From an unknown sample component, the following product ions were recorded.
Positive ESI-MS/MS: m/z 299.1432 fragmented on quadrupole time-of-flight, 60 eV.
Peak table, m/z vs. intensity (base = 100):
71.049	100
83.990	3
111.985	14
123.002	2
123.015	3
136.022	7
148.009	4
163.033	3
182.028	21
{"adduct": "[M+H]+", "neutral_mass": "298.1351", "precursor_ion": "C14H23N2O3S+", "fragments": "182.028 C8H8NO2S+; 163.033 C8H7N2S+; 148.009 C7H4N2S+; 136.022 C7H6NS+; 111.985 C4H2NOS+; 83.990 C3H2NS+; 71.049 C4H7O+", "formula": "C14H22N2O3S", "rdbe": "5", "groups": "amide; alcohol; thiazole", "smiles": "CC(C)CC(CO)NC(=O)c1csc(C2CCCO2)n1"}
